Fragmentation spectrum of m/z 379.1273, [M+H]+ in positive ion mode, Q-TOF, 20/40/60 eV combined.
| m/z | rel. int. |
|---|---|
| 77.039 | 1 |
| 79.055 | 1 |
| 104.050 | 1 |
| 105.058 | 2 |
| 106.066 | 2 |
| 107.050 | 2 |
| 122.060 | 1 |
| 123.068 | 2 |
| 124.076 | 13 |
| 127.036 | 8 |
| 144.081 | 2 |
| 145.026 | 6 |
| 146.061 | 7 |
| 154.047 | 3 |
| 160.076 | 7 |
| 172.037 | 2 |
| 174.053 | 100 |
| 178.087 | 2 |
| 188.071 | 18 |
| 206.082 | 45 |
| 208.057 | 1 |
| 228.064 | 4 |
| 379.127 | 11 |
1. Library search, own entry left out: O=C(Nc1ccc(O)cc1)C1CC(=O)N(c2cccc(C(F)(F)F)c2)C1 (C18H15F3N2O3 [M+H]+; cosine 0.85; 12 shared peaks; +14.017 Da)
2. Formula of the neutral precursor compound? C19H17F3N2O3
3. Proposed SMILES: C1(C(=O)Nc2ccc(C)cc2O)CC(=O)N(c2cccc(C(F)(F)F)c2)C1
4. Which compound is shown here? N-(2-hydroxy-4-methylphenyl)-5-oxo-1-[3-(trifluoromethyl)phenyl]pyrrolidine-3-carboxamide
